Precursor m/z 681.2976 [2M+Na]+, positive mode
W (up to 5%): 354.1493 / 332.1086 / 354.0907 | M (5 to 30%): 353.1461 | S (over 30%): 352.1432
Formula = C18H20FN3O2
Fragments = 352.1432 C18H20FN3NaO2+
Instrument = Bruker timsTOF Pro 2
Collision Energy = 20/40/60 eV combined
Ccs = 253.0
